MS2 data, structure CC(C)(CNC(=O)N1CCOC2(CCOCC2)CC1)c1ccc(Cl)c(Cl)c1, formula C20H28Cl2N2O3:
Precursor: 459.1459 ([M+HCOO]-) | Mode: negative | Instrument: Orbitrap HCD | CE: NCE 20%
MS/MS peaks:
m/z (Th), Abund, annotation
44.998, 1000, 
170.118, 122, C9H16NO2-
413.140, 77, C20H27Cl2N2O3-
